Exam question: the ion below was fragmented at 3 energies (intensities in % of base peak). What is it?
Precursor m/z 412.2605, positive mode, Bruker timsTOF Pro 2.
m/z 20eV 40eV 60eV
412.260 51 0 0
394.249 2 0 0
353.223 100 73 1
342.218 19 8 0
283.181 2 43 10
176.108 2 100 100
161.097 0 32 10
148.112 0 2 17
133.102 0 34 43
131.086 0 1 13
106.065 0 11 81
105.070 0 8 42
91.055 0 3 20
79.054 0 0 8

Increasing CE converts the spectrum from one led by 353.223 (C22H29N2O2+) to one led by 176.108 (C11H14NO+).
{"adduct": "[M+H]+", "fragments": "353.223 C22H29N2O2+; 342.218 C20H28N3O2+; 283.181 C18H23N2O+; 176.108 C11H14NO+; 161.097 C11H13O+; 148.112 C10H14N+; 133.102 C10H13+; 131.086 C10H11+", "formula": "C24H33N3O3", "smiles": "CC(=O)NC12CC3CC(C1)CC(C(=O)NCc1cccc(NC(=O)C(C)C)c1)(C3)C2"}
